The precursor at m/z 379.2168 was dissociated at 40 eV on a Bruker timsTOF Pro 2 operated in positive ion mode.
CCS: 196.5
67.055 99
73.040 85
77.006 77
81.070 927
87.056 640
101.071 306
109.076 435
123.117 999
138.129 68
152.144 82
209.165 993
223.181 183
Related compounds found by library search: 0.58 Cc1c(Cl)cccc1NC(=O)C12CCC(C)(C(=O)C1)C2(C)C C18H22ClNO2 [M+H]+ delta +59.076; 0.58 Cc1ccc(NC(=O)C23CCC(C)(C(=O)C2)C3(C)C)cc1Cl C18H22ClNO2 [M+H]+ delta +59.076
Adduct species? [M+H]+
Which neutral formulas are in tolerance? C19H30N4O2S (+1.5 ppm), C16H28F2N4O4 (+4.4 ppm), C14H28F2N8S (-8.1 ppm); 50 CHNOPSFCl formulas within 10 ppm
Neutral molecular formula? C19H30N4O2S
Fragment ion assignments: 223.181 C13H23N2O+; 209.165 C12H21N2O+; 123.117 C9H15+; 109.076 C6H9N2+; 101.071 C4H9N2O+; 87.056 C3H7N2O+; 81.070 C6H9+; 67.055 C5H7+
Translate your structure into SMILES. CC(NC(=O)CN1CCS(=O)CC1c1cnn(C)c1)C1CC2CCC1C2
